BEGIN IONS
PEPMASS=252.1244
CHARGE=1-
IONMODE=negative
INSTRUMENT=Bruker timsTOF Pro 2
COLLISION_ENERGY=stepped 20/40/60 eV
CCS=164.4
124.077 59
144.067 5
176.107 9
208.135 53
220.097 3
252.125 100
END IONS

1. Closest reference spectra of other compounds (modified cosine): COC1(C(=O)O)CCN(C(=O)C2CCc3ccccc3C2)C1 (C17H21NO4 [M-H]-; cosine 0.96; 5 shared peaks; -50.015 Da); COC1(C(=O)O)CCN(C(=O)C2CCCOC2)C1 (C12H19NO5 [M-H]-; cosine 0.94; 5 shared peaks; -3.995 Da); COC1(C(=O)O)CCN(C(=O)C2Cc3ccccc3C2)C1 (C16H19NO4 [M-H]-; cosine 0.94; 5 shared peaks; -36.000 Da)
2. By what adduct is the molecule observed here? [M-H]-
3. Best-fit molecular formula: C13H19NO4
4. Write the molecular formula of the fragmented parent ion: C13H18NO4-
5. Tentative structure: COC1(C(=O)O)CCN(C(=O)C2CC3CC3C2)C1
